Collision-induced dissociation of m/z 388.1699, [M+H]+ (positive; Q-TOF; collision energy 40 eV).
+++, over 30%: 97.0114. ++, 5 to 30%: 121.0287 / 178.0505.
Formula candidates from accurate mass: C19H30ClNO3S (-2.2 ppm), C20H25N3O3S (+2.5 ppm), C17H29ClF3NOS (+4.1 ppm), C16H27ClN5O2P (+9.1 ppm); 95 CHNOPSFCl formulas within 10 ppm
Neutral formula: C20H25N3O3S
Formula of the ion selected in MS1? C20H26N3O3S+
SMILES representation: NC(=O)COc1ccc(C(=O)NCC2CCN(Cc3cccs3)CC2)cc1
